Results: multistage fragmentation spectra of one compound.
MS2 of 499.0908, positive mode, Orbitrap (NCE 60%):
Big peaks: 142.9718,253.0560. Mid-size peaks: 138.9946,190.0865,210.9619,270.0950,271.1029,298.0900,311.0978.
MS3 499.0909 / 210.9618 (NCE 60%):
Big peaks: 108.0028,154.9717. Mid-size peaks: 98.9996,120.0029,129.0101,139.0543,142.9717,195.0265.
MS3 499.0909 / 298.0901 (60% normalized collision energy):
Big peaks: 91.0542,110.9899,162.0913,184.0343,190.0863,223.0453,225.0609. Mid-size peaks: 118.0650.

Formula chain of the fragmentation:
C25H24ClN2O3S2+, minus C16H20N2OS gives C9H4ClO2S+
C25H24ClN2O3S2+, minus C8H8ClNOS gives C17H16NO2S+
What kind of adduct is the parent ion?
[M+H]+
State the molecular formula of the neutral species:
C25H23ClN2O3S2
Compound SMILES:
O=C1CC(c2ccc(N3CCOCC3)cc2)(c2ccsc2)NC(=O)C1Sc1ccccc1Cl
